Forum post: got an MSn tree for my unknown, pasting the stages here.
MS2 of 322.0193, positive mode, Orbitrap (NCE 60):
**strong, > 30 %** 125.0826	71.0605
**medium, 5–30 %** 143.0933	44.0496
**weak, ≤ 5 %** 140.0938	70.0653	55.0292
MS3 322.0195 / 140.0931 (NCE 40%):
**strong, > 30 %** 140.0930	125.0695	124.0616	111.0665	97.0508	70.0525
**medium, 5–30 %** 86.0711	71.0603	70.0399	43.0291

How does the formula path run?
C9H13ClN5O2S2+, minus C4H3ClO2S2 gives C5H10N5+
ADDUCT	[M+H]+
FORMULA	C9H12ClN5O2S2
SMILES	O=S(=O)(NCc1nc(N(C)C)n[nH]1)c1sccc1Cl
